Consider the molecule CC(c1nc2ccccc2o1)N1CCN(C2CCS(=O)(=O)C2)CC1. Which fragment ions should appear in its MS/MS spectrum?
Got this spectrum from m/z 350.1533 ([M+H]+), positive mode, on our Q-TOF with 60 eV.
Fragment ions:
84.0818 (15) C5H10N+ / 96.0815 (16) C6H10N+ /
97.0767 (74) C5H9N2+ / 110.0845 (13) C6H10N2+ /
111.0922 (10) C6H11N2+ / 112.1002 (100) C6H12N2+ /
139.1239 (19) C8H15N2+ / 167.1553 (12) C10H19N2+
